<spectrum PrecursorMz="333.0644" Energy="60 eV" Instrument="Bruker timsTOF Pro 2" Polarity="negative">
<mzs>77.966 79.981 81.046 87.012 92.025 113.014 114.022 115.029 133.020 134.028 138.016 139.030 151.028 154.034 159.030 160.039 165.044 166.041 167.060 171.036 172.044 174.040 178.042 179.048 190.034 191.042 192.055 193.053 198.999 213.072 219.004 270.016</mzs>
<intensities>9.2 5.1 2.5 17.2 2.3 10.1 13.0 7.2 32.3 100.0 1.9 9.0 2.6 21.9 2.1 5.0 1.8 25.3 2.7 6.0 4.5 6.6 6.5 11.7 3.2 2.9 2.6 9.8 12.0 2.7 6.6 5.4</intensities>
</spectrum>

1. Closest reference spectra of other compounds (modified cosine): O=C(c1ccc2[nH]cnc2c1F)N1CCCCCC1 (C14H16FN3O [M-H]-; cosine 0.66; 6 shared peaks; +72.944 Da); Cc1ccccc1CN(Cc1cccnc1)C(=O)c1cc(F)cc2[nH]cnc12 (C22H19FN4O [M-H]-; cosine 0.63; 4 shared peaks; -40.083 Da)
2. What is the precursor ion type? [M-H]-
3. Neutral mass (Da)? 334.0711
4. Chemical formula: C12H13F3N4O2S
5. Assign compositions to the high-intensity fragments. 219.004 C7H5F2N2O2S-, 198.999 C7H4FN2O2S-, 160.039 C7H5F3N-, 79.981 H2NO2S-, 77.966 NO2S-
6. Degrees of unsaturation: 7
7. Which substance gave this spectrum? 4-{[(1-methyl-1H-pyrazol-4-yl)methyl]amino}-3-(trifluoromethyl)benzene-1-sulfonamide
8. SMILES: Cn1cc(CNc2ccc(S(N)(=O)=O)cc2C(F)(F)F)cn1
